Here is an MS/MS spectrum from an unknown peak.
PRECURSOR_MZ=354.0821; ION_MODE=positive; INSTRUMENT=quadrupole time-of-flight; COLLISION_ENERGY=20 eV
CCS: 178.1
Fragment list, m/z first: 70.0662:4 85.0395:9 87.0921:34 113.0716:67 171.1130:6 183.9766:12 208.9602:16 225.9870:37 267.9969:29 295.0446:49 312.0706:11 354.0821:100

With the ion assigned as [M+H]+, the free molecule has mass 354.0821 - 1.0073 = 353.0748.
The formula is C15H20BrN3O2 (+2.6 ppm, RDBE 7).
Explaining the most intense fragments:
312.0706 C13H19BrN3O+, loss of ketene (C2H2O)
295.0446 C13H16BrN2O+, loss of C2H5NO
267.9969 C11H11BrNO2+, loss of C4H10N2
225.9870 C9H9BrNO+, loss of C6H12N2O
208.9602 C9H6BrO+, loss of C6H15N3O
183.9766 C7H7BrN+, loss of C8H14N2O2
113.0716 C5H9N2O+, loss of C10H12BrNO
87.0921 C4H11N2+, loss of C11H10BrNO2
85.0395 C3H5N2O+, loss of C12H16BrNO
Compound: CC(=O)NC(CC(=O)N1CCC(N)C1)c1ccc(Br)cc1; Formula: C15H20BrN3O2
Stereoisomers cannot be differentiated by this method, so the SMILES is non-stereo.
